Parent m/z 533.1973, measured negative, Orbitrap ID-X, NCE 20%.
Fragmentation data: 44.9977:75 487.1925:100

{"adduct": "[M+HCOO]-", "formula": "C26H28N6O2S", "smiles": "CCCCOc1ccc(-c2cc3c4nnc(CCC(=O)NCCc5cccs5)n4ccn3n2)cc1", "name": "3-[9-(4-butoxyphenyl)pyrazolo[1,5-a][1,2,4]triazolo[3,4-c]pyrazin-3-yl]-N-[2-(2-thienyl)ethyl]propanamide"}
